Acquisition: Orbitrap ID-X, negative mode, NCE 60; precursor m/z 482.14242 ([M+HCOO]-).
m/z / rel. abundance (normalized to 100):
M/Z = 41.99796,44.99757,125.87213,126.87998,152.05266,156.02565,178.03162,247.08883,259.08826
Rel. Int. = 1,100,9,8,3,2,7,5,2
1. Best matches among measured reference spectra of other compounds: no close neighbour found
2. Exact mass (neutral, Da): 437.1443
3. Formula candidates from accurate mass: C20H27N3O4S2 (-0.2 ppm), C14H26F3N3O7S (-0.3 ppm), C25H21F2NO4 (+0.8 ppm), C20H19N7O5 (-1.3 ppm), C18H18F3N7O3 (+4.3 ppm); 102 CHNOPSFCl formulas within 5 ppm
4. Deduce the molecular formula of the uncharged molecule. C20H27N3O4S2
5. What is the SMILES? Cc1cccc2sc(N(CC3CCCO3)C(=O)C3CCN(S(C)(=O)=O)CC3)nc12
